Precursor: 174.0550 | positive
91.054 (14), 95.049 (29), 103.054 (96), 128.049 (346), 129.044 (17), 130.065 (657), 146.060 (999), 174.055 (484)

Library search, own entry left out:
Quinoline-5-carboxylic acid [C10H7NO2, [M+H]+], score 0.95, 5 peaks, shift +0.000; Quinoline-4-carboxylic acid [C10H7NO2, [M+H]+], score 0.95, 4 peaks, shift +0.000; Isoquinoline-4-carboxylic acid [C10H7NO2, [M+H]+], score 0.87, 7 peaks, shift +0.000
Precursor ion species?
[M+H]+
What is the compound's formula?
C10H7NO2
Compound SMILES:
O=C(O)c1cnc2ccccc2c1
Compound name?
Quinoline-3-carboxylic acid
Which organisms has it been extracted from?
Portulaca oleracea
MS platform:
Orbitrap ID-X
Which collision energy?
NCE 45%
